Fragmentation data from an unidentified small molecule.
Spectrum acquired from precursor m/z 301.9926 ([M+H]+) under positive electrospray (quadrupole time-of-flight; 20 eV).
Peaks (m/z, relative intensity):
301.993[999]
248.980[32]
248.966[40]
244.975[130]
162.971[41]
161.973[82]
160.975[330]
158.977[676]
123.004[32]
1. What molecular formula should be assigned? C11H9Cl2N3OS
2. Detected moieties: amide; benzene ring; aryl chloride
3. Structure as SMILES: n1ncc(C(=O)N(C)Cc2ccc(Cl)c(Cl)c2)s1
